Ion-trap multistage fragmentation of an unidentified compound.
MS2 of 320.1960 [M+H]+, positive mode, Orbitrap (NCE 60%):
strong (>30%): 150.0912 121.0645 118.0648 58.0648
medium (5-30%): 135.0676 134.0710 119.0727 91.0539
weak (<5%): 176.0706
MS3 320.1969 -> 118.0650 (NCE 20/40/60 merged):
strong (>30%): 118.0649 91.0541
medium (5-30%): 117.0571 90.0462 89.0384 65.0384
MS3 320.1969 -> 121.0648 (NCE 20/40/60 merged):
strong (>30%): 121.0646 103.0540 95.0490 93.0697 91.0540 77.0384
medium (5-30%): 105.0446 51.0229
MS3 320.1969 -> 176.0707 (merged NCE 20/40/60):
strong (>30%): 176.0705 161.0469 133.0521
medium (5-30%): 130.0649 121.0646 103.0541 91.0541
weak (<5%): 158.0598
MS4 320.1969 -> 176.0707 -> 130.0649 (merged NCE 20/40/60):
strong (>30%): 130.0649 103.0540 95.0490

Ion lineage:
C17H26N3O3+ -(C9H18N2O3)-> C8H8N+
C17H26N3O3+ -(C9H17N3O2)-> C8H9O+
C17H26N3O3+ -(C7H16N2O)-> C10H10NO2+ -(CH2O2)-> C9H8N+
Q: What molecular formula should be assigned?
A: C17H25N3O3
Q: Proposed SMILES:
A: COc1ccccc1C(CNC(=O)NC1CC1)N1CCOCC1
